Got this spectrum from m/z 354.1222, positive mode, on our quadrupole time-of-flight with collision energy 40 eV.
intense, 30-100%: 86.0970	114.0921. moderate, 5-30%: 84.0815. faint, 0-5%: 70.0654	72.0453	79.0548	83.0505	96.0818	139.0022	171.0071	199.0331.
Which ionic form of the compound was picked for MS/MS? [M+Na]+
Monoisotopic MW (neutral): 331.1332
What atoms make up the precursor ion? C17H18FN3NaO3+
Which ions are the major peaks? 114.0921 C6H12NO+, 86.0970 C5H12N+, 84.0815 C5H10N+, 70.0654 C4H8N+
Annotate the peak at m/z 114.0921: C6H12NO+
Neutral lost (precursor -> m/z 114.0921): C11H6FN2NaO2
Characteristic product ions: 70.0654 = pyrrolinium (proline/pyrrolidine immonium)
What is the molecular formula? C17H18FN3O3
Rings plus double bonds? 10
Substructures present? amide; lactam; benzene ring; aryl fluoride
Annotated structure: c1cccc(F)c1-c1onc(NC(=O)CCN2CCCC2=O)c1C
